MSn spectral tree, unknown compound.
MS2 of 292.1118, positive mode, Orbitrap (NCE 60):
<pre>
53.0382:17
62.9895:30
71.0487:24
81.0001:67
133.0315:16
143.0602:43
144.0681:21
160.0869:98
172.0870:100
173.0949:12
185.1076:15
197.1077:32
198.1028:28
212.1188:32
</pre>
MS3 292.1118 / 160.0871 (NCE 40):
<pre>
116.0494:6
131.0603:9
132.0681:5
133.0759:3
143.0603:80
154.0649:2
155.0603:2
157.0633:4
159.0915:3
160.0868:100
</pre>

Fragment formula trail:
C14H18N3O2S+, minus C5H8O2S gives C9H10N3+
1. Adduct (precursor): [M+H]+
2. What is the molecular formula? C14H17N3O2S
3. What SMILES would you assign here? Cc1ccc2ncnc(NCC3(S(C)(=O)=O)CC3)c2c1
